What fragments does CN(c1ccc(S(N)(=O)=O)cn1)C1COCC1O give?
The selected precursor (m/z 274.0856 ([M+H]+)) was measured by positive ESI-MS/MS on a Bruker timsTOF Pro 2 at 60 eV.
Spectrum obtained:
intense (>30%): 131.061 [C8H7N2+] / 132.069 [C8H8N2+] / 212.050 [C8H10N3O2S+]
moderate (5-30%): 78.035 [C5H4N+] / 108.069 [C6H8N2+] / 118.053 [C7H6N2+] / 120.069 [C7H8N2+] / 198.034 [C7H8N3O2S+]
